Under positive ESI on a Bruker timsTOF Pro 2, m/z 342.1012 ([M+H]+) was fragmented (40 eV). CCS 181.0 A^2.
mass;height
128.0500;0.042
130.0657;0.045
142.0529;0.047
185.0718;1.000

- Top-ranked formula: C18H16ClN3O2
- Putative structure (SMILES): COc1ccc(Cl)c(NC(=O)c2nn(-c3ccccc3)cc2C)c1
- What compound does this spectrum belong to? N-(2-chloro-5-methoxyphenyl)-4-methyl-1-phenyl-1H-pyrazole-3-carboxamide
